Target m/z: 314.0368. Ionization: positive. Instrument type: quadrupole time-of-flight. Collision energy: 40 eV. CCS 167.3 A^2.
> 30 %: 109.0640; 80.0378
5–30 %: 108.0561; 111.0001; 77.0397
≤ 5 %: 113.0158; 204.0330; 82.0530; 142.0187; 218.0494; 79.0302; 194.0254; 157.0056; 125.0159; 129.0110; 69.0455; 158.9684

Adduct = [M+H]+
Formula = C12H12ClN3O3S
Smiles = COc1ccc(Cl)cc1S(=O)(=O)N(C)c1cnccn1
Name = 5-chloro-2-methoxy-N-methyl-N-(pyrazin-2-yl)benzene-1-sulfonamide
